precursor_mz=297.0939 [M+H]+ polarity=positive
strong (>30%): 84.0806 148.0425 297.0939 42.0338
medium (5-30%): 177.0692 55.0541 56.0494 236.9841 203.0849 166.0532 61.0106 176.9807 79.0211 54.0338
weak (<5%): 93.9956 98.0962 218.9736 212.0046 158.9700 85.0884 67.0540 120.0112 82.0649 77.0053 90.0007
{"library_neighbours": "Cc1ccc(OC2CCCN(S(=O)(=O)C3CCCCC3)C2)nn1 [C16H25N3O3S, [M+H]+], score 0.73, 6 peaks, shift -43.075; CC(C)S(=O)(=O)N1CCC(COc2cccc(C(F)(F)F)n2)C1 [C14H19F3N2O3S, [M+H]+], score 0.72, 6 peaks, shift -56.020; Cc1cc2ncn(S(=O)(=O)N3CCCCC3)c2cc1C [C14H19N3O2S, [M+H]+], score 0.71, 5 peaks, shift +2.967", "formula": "C10H20N2O4S2", "rdbe": "2", "smiles": "CCS(=O)(=O)C1CN(S(=O)(=O)N2CCCCC2)C1", "instrument": "Orbitrap ID-X, MSn scans merged into one pseudo-MS2", "collision_energy": "merged NCE 20/30/40/60"}
